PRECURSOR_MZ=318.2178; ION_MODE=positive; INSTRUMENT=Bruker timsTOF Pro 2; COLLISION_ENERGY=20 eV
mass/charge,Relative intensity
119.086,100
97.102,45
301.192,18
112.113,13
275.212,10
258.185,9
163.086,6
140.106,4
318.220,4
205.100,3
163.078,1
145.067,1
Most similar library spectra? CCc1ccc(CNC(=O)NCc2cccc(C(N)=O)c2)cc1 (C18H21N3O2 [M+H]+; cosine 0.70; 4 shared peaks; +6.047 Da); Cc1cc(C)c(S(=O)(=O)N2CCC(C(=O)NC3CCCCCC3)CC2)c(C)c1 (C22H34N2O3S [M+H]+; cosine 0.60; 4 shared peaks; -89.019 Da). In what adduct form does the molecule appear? [M+H]+. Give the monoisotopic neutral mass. 317.2103. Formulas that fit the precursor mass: C18H27N3O2 (+0.6 ppm), C11H27N9S (-1.5 ppm), C13H27F4N3O (+4.7 ppm), C11H24FN9O (+5.5 ppm), C14H23N9 (+9.1 ppm); 11 CHNOPSFCl formulas within 10 ppm. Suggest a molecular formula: C18H27N3O2. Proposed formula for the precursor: C18H28N3O2+. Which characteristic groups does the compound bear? amide; urea; benzene ring. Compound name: 3-(carbamoylamino)-N-cycloheptyl-3-(3-methylphenyl)propanamide. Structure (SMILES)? C1CCCC(NC(=O)CC(NC(N)=O)c2cccc(C)c2)CC1.
